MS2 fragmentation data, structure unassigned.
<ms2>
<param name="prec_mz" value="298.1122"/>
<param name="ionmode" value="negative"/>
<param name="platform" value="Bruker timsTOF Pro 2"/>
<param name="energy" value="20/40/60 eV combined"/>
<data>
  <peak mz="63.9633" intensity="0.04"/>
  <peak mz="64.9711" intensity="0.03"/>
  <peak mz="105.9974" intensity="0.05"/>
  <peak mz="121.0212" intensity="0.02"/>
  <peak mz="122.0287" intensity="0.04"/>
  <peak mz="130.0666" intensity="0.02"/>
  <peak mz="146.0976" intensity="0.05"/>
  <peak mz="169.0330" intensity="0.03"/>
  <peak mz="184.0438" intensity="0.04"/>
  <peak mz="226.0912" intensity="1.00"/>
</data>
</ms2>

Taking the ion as [M-H]-, the neutral mass is 298.1122 + 1.0073 = 299.1195 Da.
Note: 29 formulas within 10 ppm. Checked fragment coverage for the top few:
C12H15F2N5O2 +0.3 ppm, 95%
C14H21NO4S +1.2 ppm, 100%
C13H19FN3O2P -1.4 ppm, 95%
C9H22ClN5O2S +4.0 ppm, 95%
C8H22N5O3PS +4.6 ppm, 99%
Fragment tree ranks C14H21NO4S first (+1.2 ppm, RDBE 5).
Identify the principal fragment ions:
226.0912 C11H16NO2S-, loss of C3H4O2
184.0438 C8H10NO2S-, loss of C6H10O2
122.0287 C3H8NO2S-, loss of C11H12O2
105.9974 C2H4NO2S-, loss of C12H16O2
63.9633 O2S-, loss of C14H20NO2
Give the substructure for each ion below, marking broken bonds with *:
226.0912 *N(C(C)C)S(=O)(=O)c1ccccc1CC
184.0438 *N(*)S(=O)(=O)c1ccccc1CC
122.0287 *N(C(C)C)S(*)(=O)=O
Output: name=3-[N-(propan-2-yl)-2-ethylbenzenesulfonamido]propanoic acid; formula=C14H21NO4S; smiles=C(C)(C)N(CCC(=O)O)S(=O)(=O)c1ccccc1CC
